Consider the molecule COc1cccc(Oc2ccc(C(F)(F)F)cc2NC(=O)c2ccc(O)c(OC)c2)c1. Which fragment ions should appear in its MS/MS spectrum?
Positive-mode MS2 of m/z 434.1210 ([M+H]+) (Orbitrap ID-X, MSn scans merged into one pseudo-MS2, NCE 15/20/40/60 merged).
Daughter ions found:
51.0229 (4), 52.0307 (15), 55.0178 (6), 65.0385 (16, C5H5+), 67.0541 (10, C5H7+), 77.0385 (8, C6H5+), 80.0256 (8, C5H4O+), 95.0491 (5, C6H7O+), 108.0205 (20, C6H4O2+), 123.0440 (4, C7H7O2+), 141.0546 (5), 151.0391 (100, C8H7O3+)
